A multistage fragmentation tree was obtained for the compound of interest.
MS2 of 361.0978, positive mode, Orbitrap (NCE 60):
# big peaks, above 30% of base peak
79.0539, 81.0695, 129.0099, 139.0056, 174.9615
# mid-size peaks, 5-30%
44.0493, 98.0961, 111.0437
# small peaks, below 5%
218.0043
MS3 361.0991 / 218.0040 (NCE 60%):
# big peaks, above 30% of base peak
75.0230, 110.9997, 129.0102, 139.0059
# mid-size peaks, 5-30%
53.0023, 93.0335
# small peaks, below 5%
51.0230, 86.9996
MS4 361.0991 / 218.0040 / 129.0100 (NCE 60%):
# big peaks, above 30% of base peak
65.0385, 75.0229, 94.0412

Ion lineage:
C15H22ClN2O4S+, minus C7H13NO2 gives C8H9ClNO2S+
{"adduct": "[M+H]+", "formula": "C15H21ClN2O4S", "smiles": "c1cc(Cl)ccc1S(=O)(=O)NC(C)C(=O)NCC1(O)CCCC1"}
